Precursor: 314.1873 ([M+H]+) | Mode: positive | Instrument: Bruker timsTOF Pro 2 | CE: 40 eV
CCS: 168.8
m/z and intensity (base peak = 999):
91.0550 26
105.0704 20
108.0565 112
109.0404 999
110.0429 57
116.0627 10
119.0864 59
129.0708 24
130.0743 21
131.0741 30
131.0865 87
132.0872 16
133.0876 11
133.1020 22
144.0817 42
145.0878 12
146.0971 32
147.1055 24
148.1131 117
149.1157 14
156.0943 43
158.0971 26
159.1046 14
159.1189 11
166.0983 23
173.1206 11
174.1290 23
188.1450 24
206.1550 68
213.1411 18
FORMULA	C18H23N3O2
SMILES	Cc1ccc(C)c(C2CN(C(=O)c3cc(C)n[nH]3)C(C)CO2)c1
